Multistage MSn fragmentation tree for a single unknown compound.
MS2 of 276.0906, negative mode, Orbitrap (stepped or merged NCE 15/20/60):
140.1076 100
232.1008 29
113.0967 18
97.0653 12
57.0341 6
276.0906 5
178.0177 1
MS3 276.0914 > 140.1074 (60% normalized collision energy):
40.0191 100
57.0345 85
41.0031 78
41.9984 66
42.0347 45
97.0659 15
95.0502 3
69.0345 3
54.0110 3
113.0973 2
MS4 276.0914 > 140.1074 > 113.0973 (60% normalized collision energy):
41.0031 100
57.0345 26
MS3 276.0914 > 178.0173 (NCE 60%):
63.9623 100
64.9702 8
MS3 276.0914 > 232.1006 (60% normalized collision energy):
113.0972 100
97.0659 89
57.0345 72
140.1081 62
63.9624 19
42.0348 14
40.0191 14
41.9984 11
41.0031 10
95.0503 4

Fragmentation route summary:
C11H18NO5S- -(C3H4O4S)-> C8H14NO- -(CHN)-> C7H13O-
C11H18NO5S- -(C6H10O)-> C5H8NO4S-
C11H18NO5S- -(CO2)-> C10H18NO3S-
{"adduct": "[M-H]-", "formula": "C11H19NO5S", "smiles": "CCCCCC(=O)N1CCS(=O)(=O)CC1C(=O)O", "name": "4-Hexanoyl-1,1-dioxo-1,4-thiazinane-3-carboxylic acid"}
